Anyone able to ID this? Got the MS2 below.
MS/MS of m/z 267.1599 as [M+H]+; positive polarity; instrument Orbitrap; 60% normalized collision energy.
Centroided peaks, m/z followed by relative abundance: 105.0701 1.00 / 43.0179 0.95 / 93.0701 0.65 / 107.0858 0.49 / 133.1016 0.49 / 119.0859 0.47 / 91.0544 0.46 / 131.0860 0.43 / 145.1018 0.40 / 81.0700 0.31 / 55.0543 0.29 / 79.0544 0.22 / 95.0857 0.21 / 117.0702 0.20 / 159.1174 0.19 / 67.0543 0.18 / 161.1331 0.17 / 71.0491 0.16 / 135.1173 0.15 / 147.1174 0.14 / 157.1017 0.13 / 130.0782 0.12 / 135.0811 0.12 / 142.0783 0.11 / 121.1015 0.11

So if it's [M+H]+, the molecule itself is 267.1599 - 1.0073 = 266.1526 Da.
6 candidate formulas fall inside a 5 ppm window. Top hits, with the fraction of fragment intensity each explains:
C8H22N6O2S +0.5 ppm, 26%
C16H18N4 -2.0 ppm, 85%
C15H22O4 +3.1 ppm, 97%
With C15H22O4, the peak at m/z 43.0179 becomes C2H3O+; with C16H18N4 it stays unassigned.
Fragment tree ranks C15H22O4 first (+3.1 ppm, RDBE 5).
Assigned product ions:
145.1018 C11H13+, loss of C4H10O4
133.1016 C10H13+, loss of C5H10O4
131.0860 C10H11+, loss of C5H12O4
119.0859 C9H11+, loss of C6H12O4
107.0858 C8H11+, loss of C7H12O4
105.0701 C8H9+, loss of C7H14O4
93.0701 C7H9+, loss of C8H14O4
91.0544 C7H7+, loss of C8H16O4
43.0179 C2H3O+, loss of C13H20O3
Where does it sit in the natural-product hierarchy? Terpenoids; Sesquiterpenoids; Arteminisin
The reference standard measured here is Deoxyartemisinin, C15H22O4, CC1CCC2C(C)C(=O)OC3OC4(C)CCC1C32O4.
